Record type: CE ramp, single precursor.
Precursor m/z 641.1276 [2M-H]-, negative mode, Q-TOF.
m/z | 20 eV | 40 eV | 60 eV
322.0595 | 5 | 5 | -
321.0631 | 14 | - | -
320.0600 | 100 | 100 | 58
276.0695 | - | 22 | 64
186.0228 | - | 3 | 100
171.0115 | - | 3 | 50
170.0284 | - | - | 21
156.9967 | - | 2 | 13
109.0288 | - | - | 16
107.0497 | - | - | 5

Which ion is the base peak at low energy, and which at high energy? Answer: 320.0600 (C15H14NO5S-) and 186.0228 (C7H8NO3S-), respectively.
1. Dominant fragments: 320.0600 C15H14NO5S-; 276.0695 C14H14NO3S-; 186.0228 C7H8NO3S-; 171.0115 C7H7O3S-; 170.0284 C7H8NO2S-; 156.9967 C6H5O3S-
2. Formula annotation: C15H15NO5S
3. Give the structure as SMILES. COc1cccc(S(=O)(=O)NCc2ccc(C(=O)O)cc2)c1
